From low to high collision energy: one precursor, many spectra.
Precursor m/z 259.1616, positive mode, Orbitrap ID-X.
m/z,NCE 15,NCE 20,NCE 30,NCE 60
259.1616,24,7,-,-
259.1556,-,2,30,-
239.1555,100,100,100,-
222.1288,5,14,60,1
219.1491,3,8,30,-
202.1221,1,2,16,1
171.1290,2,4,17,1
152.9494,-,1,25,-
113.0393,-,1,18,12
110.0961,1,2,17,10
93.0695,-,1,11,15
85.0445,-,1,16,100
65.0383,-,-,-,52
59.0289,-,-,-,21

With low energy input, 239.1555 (C13H20FN2O+) is the prominent product ion; with high energy input, 85.0445 (C5H6F+) is.
{"adduct": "[M+H]+", "fragments": "239.1555 C13H20FN2O+, 222.1288 C13H17FNO+, 219.1491 C13H19N2O+, 202.1221 C13H16NO+, 171.1290 C9H16FN2+, 113.0393 C6H6FO+, 110.0961 C7H12N+, 93.0695 C7H9+", "formula": "C13H20F2N2O", "smiles": "CC(F)(F)C1(C(=O)N2CC3CCCC3(N)C2)CC1"}
